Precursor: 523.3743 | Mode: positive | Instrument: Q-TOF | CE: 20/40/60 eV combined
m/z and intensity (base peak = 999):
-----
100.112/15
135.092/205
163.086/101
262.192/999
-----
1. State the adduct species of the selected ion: [2M+H]+
2. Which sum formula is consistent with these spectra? C15H23N3O
3. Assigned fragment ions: 262.192 C15H24N3O+; 163.086 C9H11N2O+; 135.092 C8H11N2+
4. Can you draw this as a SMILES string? Cc1n[nH]c2c1CC(C(=O)NCC1CCCC1)CC2
